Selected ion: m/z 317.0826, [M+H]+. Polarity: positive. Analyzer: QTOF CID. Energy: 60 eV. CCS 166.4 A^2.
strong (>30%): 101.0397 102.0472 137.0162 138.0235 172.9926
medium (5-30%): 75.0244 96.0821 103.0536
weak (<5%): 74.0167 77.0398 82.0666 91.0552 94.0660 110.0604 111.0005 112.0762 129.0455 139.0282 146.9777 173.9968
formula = C14H18Cl2N2O2
name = 1-[2-(2,3-dichlorophenyl)ethyl]-3-hydroxypiperidine-3-carboxamide
smiles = c1(Cl)c(Cl)cccc1CCN1CCCC(O)(C(N)=O)C1
